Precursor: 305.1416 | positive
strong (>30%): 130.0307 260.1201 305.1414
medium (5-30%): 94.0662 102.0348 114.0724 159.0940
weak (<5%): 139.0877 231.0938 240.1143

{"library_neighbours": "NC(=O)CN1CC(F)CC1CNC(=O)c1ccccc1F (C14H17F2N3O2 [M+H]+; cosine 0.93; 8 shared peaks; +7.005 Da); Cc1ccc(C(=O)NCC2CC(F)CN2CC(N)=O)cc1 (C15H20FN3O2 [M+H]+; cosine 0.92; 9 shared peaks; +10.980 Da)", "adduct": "[M+H]+", "formula": "C15H17FN4O2", "fragments": "260.1201 C14H15FN3O+, 231.0938 C13H12FN2O+, 159.0940 C7H12FN2O+, 114.0724 C6H9FN+, 102.0348 C4H5FNO+", "smiles": "N#Cc1ccc(C(=O)NCC2CC(F)CN2CC(N)=O)cc1", "name": "N-{[(2S,4S)-1-(carbamoylmethyl)-4-fluoropyrrolidin-2-yl]methyl}-4-cyanobenzamide", "instrument": "Bruker timsTOF Pro 2", "collision_energy": "stepped 20/40/60 eV", "ccs": "174.5"}
